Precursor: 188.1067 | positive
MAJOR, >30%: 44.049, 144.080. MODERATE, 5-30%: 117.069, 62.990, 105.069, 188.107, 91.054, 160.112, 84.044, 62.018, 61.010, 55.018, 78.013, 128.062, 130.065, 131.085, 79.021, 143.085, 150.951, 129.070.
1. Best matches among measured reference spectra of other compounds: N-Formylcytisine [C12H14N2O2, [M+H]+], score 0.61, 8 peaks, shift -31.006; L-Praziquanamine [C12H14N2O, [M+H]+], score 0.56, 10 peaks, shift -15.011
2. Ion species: [M+H-H2O]+
3. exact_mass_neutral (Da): 205.1103
4. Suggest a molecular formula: C12H15NO2
5. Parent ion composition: C12H14NO+
6. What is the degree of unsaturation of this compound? 6
7. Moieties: carboxylic acid, secondary amine, benzene ring, piperidine
8. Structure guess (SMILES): O=C(O)C1CNCC(c2ccccc2)C1
9. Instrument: Orbitrap ID-X
10. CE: NCE 45%
